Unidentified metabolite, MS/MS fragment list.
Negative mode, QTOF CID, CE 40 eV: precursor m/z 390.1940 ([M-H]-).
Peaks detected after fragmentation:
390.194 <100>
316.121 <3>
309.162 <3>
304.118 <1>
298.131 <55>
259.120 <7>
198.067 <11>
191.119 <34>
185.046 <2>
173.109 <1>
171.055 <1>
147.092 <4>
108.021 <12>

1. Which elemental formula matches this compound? C22H25N5O2
2. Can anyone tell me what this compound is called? N-(1-benzyl-1H-pyrazol-5-yl)-6-(2,6-dimethylmorpholin-4-yl)pyridine-3-carboxamide
3. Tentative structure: c1nc(N2CC(C)OC(C)C2)ccc1C(=O)Nc1ccnn1Cc1ccccc1
